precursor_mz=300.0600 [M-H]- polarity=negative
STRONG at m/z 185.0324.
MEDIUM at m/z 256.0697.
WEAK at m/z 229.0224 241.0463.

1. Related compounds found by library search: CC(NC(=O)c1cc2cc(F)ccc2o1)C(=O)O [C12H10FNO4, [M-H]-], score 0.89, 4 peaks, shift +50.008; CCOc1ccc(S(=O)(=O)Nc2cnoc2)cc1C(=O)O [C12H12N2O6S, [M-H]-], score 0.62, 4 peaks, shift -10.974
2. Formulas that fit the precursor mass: C12H10F3N3O3 (-0.5 ppm), C11H21Cl2NO2S (+0.9 ppm), C7H16FN5O3S2 (-1.9 ppm), C9H17ClFN3O3S (+3.2 ppm); 25 CHNOPSFCl formulas within 5 ppm
3. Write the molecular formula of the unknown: C12H10F3N3O3
4. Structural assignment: CC(NC(=O)c1ccn2cc(C(F)(F)F)nc2c1)C(=O)O
5. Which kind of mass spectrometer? Orbitrap ID-X
6. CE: NCE 30%
